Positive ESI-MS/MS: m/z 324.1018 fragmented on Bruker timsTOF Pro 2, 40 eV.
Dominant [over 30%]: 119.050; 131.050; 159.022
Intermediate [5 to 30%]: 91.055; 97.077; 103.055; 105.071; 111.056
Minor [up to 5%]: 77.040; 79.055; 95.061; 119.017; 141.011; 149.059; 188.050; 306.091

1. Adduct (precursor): [M+H]+
2. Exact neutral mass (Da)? 323.0940
3. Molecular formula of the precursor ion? C14H18N3O4S+
4. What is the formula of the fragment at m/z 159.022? C5H7N2O2S+
5. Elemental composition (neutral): C14H17N3O4S
6. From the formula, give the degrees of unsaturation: 8
7. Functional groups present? carboxylic acid, sulfonamide, benzene ring, pyrazole
8. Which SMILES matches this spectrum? Cc1cnn(C)c1S(=O)(=O)NCCc1ccc(C(=O)O)cc1
